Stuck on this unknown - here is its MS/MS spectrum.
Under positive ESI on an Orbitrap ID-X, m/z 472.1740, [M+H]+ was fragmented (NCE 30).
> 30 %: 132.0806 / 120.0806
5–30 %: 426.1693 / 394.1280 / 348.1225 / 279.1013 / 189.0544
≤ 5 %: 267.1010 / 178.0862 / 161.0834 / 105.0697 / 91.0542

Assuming [M+H]+, what neutral mass results? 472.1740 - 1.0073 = 471.1667 Da.
Candidates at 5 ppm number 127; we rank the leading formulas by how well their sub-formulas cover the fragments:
C23H26ClN5O4 -1.3 ppm, 100%
C14H28ClFN9O4P -1.5 ppm, 100%
C28H25NO6 -3.1 ppm, 100%
C22H26N5O5P -0.9 ppm, 97%
Result: C28H25NO6 (-3.1 ppm, RDBE 17). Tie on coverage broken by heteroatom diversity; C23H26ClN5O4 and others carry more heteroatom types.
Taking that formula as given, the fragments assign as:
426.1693 C27H24NO4+, loss of formic acid (or H2O + CO) (CH2O2)
279.1013 C18H15O3+, loss of C10H11NO3
189.0544 C11H9O3+, loss of C17H17NO3
132.0806 C9H10N+, loss of C19H16O6
120.0806 C8H10N+, loss of C20H16O6; phenylalanine immonium
Annotated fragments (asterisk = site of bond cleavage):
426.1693 *C(Cc1ccccc1)NC(=O)COc1ccc2c(C)c(Cc3ccccc3)c(=O)oc2c1
279.1013 *COc1ccc2c(C)c(Cc3ccccc3)c(=O)oc2c1
120.0806 *NC(*)Cc1ccccc1
Everything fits Cc1c(Cc2ccccc2)c(=O)oc2cc(OCC(=O)NC(Cc3ccccc3)C(=O)O)ccc12, a C28H25NO6 molecule.
